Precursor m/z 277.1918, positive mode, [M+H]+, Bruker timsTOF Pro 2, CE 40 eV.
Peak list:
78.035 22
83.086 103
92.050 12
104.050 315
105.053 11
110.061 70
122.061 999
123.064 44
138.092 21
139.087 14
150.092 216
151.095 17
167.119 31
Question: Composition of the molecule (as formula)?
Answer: C16H24N2O2
Question: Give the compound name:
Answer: N-[2-(6-ethoxypyridin-2-yl)ethyl]-2,4-dimethylpent-4-enamide
Question: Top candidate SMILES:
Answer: C=C(C)CC(C)C(=O)NCCc1cccc(OCC)n1
